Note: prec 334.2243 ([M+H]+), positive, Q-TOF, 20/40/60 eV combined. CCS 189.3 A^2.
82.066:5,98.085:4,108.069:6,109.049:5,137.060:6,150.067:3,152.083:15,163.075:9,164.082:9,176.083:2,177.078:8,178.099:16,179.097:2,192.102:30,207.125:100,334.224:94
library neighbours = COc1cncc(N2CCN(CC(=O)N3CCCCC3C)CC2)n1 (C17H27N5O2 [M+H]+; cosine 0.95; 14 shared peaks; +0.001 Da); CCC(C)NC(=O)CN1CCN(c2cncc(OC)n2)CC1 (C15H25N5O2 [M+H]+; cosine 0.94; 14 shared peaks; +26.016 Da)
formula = C17H27N5O2
fragments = 207.125 C10H15N4O+, 178.099 C9H12N3O+, 177.078 C8H9N4O+, 164.082 C8H10N3O+, 152.083 C7H10N3O+
groups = amide; methoxy; tertiary amine; piperidine; piperazine
smiles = COc1cncc(N2CCN(CC(=O)N3CCCC(C)C3)CC2)n1
